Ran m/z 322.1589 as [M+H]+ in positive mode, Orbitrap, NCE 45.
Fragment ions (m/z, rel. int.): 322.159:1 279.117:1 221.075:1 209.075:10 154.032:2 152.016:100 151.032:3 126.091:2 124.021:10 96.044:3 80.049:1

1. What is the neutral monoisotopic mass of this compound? 321.1511
2. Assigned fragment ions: 209.075 C10H13N2OS+; 152.016 C7H6NOS+; 124.021 C6H6NS+; 96.044 C5H6NO+
3. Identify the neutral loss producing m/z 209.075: C6H11NO
4. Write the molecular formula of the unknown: C16H23N3O2S
5. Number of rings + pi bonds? 7
6. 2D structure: CSc1ncccc1C(=O)N1CCCN(C2CCOC2)CC1
